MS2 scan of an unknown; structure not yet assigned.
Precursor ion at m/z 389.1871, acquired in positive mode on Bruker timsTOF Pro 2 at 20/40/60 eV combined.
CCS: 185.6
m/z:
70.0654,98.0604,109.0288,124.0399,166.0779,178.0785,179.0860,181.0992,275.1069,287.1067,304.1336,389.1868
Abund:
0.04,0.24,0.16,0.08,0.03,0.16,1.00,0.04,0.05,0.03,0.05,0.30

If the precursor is [M+H]+, then M = 389.1871 - 1.0073 = 388.1798 Da.
Tolerance 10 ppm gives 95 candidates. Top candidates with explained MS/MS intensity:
C21H25FN2O4 0.0 ppm, 93%
C17H24N8OS +1.1 ppm, 88%
C15H26FN6O3P +2.6 ppm, 98%
C24H24N2O3 +2.9 ppm, 98%
Equal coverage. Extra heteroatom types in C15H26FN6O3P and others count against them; C24H24N2O3 stands (+2.9 ppm, RDBE 14).
My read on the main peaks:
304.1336 C20H18NO2+, loss of C4H7NO
275.1069 C19H15O2+, loss of C5H10N2O
179.0860 C14H11+, loss of C10H14N2O3
178.0785 C14H10+, loss of C10H15N2O3
124.0399 C6H6NO2+, loss of C18H19NO
109.0288 C6H5O2+, loss of C18H20N2O
98.0604 C5H8NO+, loss of C19H17NO2
What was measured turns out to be Cc1occc1C(=O)NCc1ccccc1-c1ccc(CN2CCCC2=O)cc1, i.e. C24H24N2O3.
